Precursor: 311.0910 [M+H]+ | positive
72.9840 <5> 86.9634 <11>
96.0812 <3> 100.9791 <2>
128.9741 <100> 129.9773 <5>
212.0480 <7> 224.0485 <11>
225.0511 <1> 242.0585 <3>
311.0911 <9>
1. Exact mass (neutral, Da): 310.0833
2. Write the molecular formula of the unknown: C13H15ClN4O3
3. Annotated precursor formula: C13H16ClN4O3+
4. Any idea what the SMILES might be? O=C(c1ccoc1Cl)N1CCCC(O)(Cn2ccnn2)C1
5. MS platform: Bruker timsTOF Pro 2
6. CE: stepped 20/40/60 eV
7. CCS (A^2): 165.7
